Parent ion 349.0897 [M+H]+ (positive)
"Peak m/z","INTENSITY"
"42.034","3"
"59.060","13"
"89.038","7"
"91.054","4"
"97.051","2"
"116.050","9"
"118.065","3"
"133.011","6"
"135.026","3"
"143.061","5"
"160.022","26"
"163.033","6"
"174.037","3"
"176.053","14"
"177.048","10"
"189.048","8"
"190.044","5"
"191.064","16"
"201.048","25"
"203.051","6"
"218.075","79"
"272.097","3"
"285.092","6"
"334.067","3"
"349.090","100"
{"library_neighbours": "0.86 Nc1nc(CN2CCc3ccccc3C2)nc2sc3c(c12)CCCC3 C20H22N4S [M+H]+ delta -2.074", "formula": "C14H16N6OS2", "neutral_losses": "CH3 (a methyl radical) to 334.067", "rdbe": "10", "smiles": "C[S+]([O-])c1nncn1Cc1nc(N)c2c3c(sc2n1)CCCC3", "instrument": "Orbitrap ID-X, MSn scans merged into one pseudo-MS2", "collision_energy": "NCE 15/20/40/60 merged"}
